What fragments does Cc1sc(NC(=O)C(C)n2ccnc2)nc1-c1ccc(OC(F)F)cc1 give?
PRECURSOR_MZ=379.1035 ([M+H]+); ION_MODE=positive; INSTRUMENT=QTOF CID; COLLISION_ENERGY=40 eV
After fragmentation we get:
[123.055, 5] [C6H7N2O+]  [215.065, 3]  [216.071, 3] [C12H12N2S+]  [256.061, 2]  [257.056, 12] [C11H11F2N2OS+]  [283.073, 100] [C13H13F2N2OS+]  [311.067, 2] [C14H13F2N2O2S+]
CCS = 196.5
